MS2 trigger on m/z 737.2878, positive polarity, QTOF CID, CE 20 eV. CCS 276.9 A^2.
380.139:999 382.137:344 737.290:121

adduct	[2M+Na]+
neutral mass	357.1496
formula	C21H24ClNO2
precursor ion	C42H48Cl2N2NaO4+
